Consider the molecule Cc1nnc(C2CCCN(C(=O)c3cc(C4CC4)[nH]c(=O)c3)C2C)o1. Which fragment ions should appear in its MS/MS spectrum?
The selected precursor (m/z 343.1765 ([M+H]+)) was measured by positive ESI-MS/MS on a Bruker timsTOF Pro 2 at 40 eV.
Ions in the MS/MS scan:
{"peakList": [[77.039, 94, "C6H5+"], [79.055, 227, "C6H7+"], [91.055, 77], [105.034, 45, "C7H5O+"], [106.066, 687, "C7H8N+"], [107.050, 228, "C7H7O+"], [134.061, 682, "C8H8NO+"], [137.072, 73, "C7H9N2O+"], [138.079, 35, "C7H10N2O+"], [139.087, 216, "C7H11N2O+"], [162.056, 999, "C9H8NO2+"], [165.103, 634, "C9H13N2O+"], [188.072, 46, "C11H10NO2+"], [258.125, 35], [284.141, 32], [300.135, 37, "C16H18N3O3+"]]}
Collision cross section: 183.6
